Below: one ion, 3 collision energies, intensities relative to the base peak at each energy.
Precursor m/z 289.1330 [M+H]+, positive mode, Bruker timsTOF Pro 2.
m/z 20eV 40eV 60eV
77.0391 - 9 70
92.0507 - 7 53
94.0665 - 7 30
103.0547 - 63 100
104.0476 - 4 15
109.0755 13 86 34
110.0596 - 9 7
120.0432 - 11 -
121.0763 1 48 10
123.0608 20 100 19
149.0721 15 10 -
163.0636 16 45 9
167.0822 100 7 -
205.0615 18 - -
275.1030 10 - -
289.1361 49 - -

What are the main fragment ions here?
163.0636 C9H9NO2+; 123.0608 C8H8F+; 121.0763 C7H9N2+; 120.0432 C7H6NO+; 109.0755 C6H9N2+; 104.0476 C7H6N+; 103.0547 C8H7+; 77.0391 C6H5+
Molecular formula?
C16H17FN2O2
Molecule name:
N-(3-{[1-(3-fluorophenyl)ethyl]amino}phenyl)-2-hydroxyacetamide
Report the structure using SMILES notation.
CC(Nc1cccc(NC(=O)CO)c1)c1cccc(F)c1
